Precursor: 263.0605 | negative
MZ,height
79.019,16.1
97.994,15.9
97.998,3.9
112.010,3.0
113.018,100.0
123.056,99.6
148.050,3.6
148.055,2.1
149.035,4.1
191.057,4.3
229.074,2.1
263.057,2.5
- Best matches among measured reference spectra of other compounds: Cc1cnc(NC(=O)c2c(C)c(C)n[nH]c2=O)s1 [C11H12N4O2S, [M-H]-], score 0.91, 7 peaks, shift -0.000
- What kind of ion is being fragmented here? [M-H]-
- What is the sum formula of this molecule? C11H12N4O2S
- What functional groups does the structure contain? amide; thiazole
- Canonical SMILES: Cc1csc(NC(=O)c2c(C)c(C)n[nH]c2=O)n1
- What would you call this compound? 5,6-dimethyl-N-(4-methyl-1,3-thiazol-2-yl)-3-oxo-2,3-dihydropyridazine-4-carboxamide
- MS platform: Bruker timsTOF Pro 2
- Energy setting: 40 eV
- CCS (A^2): 158.3
